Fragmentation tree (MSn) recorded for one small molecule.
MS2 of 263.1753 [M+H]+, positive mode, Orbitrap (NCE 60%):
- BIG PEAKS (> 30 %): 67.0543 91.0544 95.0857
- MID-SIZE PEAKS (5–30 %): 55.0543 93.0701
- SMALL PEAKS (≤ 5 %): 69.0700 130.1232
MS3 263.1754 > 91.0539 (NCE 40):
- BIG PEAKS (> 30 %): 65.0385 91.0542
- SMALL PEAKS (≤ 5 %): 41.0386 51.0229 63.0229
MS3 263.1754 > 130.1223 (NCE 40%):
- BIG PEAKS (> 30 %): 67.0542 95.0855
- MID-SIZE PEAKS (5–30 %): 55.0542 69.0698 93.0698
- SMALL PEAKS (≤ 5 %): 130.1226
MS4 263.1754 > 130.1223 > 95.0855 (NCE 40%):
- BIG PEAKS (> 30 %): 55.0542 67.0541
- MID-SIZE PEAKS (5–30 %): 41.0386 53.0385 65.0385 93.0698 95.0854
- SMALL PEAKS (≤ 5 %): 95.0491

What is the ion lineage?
C15H23N2O2+ -(C8H16N2O2)-> C7H7+
C15H23N2O2+ -(C8H7NO)-> C7H16NO+ -(H5NO)-> C7H11+
{"formula": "C15H22N2O2", "smiles": "O=C(NCc1ccccc1)NC1CCCCC1CO"}
